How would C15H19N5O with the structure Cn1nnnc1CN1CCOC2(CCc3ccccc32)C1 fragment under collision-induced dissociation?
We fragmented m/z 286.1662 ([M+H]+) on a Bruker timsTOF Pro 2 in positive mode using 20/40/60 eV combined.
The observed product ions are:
127.0549 95 C10H7+
128.0628 264 C10H8+
129.0706 489 C10H9+
156.0813 39 C11H10N+
158.0980 43 C11H12N+
185.1085 28
202.1233 999 C13H16NO+
286.1670 27 C15H20N5O+
CCS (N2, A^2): 164.6
